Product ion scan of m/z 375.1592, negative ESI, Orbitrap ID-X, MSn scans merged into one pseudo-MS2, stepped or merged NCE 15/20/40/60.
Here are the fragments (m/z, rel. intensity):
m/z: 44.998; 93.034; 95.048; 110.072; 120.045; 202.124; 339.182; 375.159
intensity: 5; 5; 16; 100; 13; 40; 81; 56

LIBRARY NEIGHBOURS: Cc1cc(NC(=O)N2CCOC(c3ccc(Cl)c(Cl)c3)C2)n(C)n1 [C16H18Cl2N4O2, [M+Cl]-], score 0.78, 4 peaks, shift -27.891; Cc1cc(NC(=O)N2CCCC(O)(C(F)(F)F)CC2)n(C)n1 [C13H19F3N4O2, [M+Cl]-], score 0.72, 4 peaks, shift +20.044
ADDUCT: [M+Cl]-
NEUTRAL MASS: 340.1899
FORMULA: C19H24N4O2
NEUTRAL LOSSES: ClH (hydrogen chloride) to 339.182
GROUPS: urea, benzene ring, pyrazole
SMILES: C1(NC(=O)Nc2cc(C)nn2C)CC2(CCCC2)Oc2ccccc21
